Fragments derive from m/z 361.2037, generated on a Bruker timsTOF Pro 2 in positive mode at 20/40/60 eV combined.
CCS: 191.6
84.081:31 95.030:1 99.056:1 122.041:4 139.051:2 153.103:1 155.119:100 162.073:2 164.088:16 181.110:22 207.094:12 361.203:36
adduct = [M+H]+
candidate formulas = C11H27ClF2N8O (-0.1 ppm), C20H29N2O2P (-0.7 ppm), C19H25FN4O2 (+0.7 ppm), C22H24N4O (+3.9 ppm), C19H30F2O2S (+8.2 ppm); 47 CHNOPSFCl formulas within 10 ppm
formula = C19H25FN4O2
groups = lactam, aniline nitrogen, urea, benzene ring, pyrrolidine, aryl fluoride
smiles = O=C(NC1CCN(c2ccc(F)cc2)C1)NC1CCN(C2CCC2)C1=O
